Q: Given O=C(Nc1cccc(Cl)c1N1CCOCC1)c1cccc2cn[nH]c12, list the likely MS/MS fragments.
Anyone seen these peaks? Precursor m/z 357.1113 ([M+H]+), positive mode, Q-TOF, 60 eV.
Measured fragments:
90.034 (71), 117.045 (100), 145.040 (93)
Collision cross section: 178.1
